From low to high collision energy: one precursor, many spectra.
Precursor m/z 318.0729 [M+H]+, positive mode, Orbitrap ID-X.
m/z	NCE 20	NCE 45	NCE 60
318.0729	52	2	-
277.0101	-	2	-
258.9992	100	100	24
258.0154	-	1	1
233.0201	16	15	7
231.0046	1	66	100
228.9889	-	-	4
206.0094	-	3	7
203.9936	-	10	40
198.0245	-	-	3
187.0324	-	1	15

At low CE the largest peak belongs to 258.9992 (C12H7N2OS2+); by high CE, 231.0046 (C11H7N2S2+) is largest.
FORMULA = C15H15N3OS2
SMILES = CC(C)NC(=O)c1sc2nc(-c3cccs3)ccc2c1N
